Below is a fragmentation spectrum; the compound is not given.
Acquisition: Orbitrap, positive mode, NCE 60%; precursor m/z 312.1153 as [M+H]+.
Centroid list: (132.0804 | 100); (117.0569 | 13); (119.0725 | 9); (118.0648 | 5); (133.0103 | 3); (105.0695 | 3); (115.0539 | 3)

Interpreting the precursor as [M+H]+ gives M = 312.1153 - 1.0073, i.e. 311.1080 Da.
Of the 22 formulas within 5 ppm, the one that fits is C17H17N3OS (-3.9 ppm, RDBE 11).
Interpreting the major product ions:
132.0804 C9H10N+, loss of C8H8N2OS
119.0725 C8H9N+, loss of C9H9N2OS
118.0648 C8H8N+, loss of C9H10N2OS
117.0569 C8H7N+, loss of C9H11N2OS
115.0539 C9H7+, loss of C8H11N3OS
105.0695 C8H9+, loss of C9H9N3OS
All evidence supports C17H17N3OS with the connectivity C1CN(CC(=O)Nc2sc(C)c(C)c2C#N)c2ccccc21.
